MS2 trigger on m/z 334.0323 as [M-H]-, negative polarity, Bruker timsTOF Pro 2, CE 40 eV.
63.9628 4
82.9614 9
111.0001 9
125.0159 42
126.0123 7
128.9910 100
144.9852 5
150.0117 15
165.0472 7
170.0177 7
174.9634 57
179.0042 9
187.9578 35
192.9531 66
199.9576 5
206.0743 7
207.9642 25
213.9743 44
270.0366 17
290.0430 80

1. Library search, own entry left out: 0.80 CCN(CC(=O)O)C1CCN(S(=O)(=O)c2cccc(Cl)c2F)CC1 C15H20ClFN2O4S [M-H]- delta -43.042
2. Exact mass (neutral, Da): 335.0394
3. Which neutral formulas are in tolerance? C13H15ClFNO4S (+0.4 ppm), C8H16Cl2FN5O2S (+3.0 ppm), C12H12F2NO6P (+7.6 ppm), C15H3F2N7O (+8.5 ppm), C7H13F3N5O3PS (-9.9 ppm); 96 CHNOPSFCl formulas within 10 ppm
4. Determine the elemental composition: C13H15ClFNO4S
5. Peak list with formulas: 290.0430 C12H14ClFNO2S-, 270.0366 C12H13ClNO2S-, 207.9642 C6H4ClFNO2S-, 192.9531 C6H3ClFO2S-, 187.9578 C6H3ClNO2S-, 179.0042 C8H5NO2S-, 128.9910 C6H3ClF-, 111.0001 C6H4Cl-
6. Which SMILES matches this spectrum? CC1CCC(C(=O)O)CN1S(=O)(=O)c1cccc(Cl)c1F
7. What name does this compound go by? 1-(3-chloro-2-fluorobenzenesulfonyl)-6-methylpiperidine-3-carboxylic acid
